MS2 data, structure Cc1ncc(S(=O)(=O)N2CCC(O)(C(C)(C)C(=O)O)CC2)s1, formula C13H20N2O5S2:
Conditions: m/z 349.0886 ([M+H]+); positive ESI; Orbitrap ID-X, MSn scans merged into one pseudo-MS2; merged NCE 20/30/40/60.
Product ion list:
[
56.9793:0.42;
58.9950:0.09;
80.0494:0.13;
82.0651:0.07;
98.0058:0.96;
99.0137:0.21;
100.0215:0.20;
107.0729:0.08;
122.0964:0.38;
123.1042:0.06;
124.1121:0.08;
161.9678:0.65;
190.9944:0.17;
261.0363:0.40;
285.0727:1.00;
349.0883:0.40
]
